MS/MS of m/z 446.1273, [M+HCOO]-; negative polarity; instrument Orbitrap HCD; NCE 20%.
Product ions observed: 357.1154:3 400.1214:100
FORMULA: C22H16FN5O2
FRAGMENTS: 400.1214 C22H15FN5O2-, 357.1154 C21H14FN4O-
NEUTRAL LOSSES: CH2O2 (formic acid from the adduct) to 400.1214
SMILES: NC(=O)c1cc(NC(=O)c2cn(-c3ccccc3)nc2-c2ccncc2)ccc1F
